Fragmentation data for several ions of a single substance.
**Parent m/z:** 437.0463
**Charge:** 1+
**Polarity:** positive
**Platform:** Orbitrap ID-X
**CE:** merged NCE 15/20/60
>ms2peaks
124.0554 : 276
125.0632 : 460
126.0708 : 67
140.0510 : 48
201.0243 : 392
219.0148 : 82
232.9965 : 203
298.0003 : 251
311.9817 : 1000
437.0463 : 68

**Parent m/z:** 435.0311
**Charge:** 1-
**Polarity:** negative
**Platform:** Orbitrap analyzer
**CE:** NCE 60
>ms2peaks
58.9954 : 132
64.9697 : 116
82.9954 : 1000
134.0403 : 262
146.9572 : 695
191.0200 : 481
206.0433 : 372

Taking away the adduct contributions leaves 436.0390 from 437.0463 as [M+H]+; 436.0384 from 435.0311 as [M-H]-.
{"formula": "C19H17FN2O3S3", "fragments": "from the [M+H]+ precursor, 311.9817 C12H10NO3S3+; 298.0003 C12H9FNO3S2+; 232.9965 C11H7NOS2+; 126.0708 C7H9FN+; 124.0554 C7H7FN+", "smiles": "CSc1cccc(NC(=O)c2sccc2S(=O)(=O)N(C)c2ccc(F)cc2)c1"}
